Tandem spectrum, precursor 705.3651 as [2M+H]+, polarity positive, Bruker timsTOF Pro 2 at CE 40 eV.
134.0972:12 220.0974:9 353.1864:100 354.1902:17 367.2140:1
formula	C21H24N2O3
smiles	Cc1cccc(N2CC(C(=O)NCCc3cccc(O)c3)CC2=O)c1C
